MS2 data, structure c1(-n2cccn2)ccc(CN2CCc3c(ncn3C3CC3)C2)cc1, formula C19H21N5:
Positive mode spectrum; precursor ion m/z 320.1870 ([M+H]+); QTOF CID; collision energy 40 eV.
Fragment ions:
dominant: 135.092. intermediate: 94.054; 108.082; 134.084; 157.077; 320.188. minor: 91.055; 133.077.
